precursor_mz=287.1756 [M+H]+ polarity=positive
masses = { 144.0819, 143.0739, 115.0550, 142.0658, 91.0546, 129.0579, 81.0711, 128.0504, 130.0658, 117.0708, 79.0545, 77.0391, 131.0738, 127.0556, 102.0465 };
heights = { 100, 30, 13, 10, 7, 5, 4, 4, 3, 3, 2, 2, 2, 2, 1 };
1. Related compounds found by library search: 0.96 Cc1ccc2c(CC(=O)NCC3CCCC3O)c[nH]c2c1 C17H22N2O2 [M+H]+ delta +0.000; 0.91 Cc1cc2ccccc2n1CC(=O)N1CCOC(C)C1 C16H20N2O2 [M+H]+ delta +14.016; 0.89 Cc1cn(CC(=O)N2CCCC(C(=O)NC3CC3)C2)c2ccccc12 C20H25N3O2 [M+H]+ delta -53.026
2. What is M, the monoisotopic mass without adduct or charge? 286.1681
3. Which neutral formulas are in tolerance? C17H22N2O2 (+0.7 ppm), C14H23FN2O3 (-3.3 ppm), C12H22F4N2O (+5.2 ppm); 16 CHNOPSFCl formulas within 10 ppm
4. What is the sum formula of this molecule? C17H22N2O2
5. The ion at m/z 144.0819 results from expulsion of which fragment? C7H13NO2
6. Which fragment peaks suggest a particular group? 130.0658 = indolylmethyl (quinolinium), 77.0391 = phenyl
7. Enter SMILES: Cc1cccc2[nH]cc(CC(=O)NCC3CCCC3O)c12
8. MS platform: Bruker timsTOF Pro 2
9. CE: 60 eV
10. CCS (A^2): 170.3
